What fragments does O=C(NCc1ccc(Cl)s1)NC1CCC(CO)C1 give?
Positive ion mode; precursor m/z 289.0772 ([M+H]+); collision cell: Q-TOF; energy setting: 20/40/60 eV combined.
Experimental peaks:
[289.0781, 4] [C12H18ClN2O2S+], [171.1133, 4] [C8H15N2O2+], [130.9721, 100] [C5H4ClS+], [116.1075, 25] [C6H14NO+], [87.0003, 7], [81.0705, 17] [C6H9+], [79.0549, 6] [C6H7+], [78.9409, 4]
Collision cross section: 166.7
